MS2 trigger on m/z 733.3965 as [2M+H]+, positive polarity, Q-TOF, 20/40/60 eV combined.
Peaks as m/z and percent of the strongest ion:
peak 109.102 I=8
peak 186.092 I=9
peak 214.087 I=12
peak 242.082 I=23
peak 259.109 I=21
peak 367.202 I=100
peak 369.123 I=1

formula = C22H26N2O3
groups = amide, imide, benzene ring
smiles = O=C(CN1C(=O)CC2(CCc3ccccc32)C1=O)NCCC1=CCCCC1
name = N-[2-(cyclohex-1-en-1-yl)ethyl]-2-{2',5'-dioxo-2,3-dihydrospiro[indene-1,3'-pyrrolidin]-1'-yl}acetamide
